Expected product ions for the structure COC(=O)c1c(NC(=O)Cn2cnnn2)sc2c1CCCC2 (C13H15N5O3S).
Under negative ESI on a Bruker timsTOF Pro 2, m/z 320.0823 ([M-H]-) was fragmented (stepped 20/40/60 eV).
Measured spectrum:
150.0020 : 46% <C7H4NOS-> | 178.0334 : 83% <C9H8NOS-> | 204.0238 : 3% | 210.0596 : 5% <C10H12NO2S-> | 231.0774 : 4% | 232.0185 : 4%
232.0560 : 55% | 233.0497 : 5% <C10H9N4OS-> | 260.0508 : 100% | 292.0769 : 16% | 320.0831 : 55% <C13H14N5O3S->
